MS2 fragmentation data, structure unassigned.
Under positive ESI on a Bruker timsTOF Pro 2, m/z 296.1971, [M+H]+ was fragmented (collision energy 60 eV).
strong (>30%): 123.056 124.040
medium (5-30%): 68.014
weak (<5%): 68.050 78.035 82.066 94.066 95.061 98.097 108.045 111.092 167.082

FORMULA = C15H25N3O3
SMILES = N1(C(=O)c2ncoc2CC)CCN(CC(C)(C)O)CC1C
